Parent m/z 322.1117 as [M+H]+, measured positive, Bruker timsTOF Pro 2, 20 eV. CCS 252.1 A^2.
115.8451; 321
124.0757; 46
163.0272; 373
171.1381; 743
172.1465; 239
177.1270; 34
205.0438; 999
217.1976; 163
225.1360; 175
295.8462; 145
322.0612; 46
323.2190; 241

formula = C16H19NO4S
precursor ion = C16H20NO4S+
smiles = COc1ccccc1C1CCCN1S(=O)(=O)c1ccc(C)o1
name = 2-(2-methoxyphenyl)-1-[(5-methylfuran-2-yl)sulfonyl]pyrrolidine
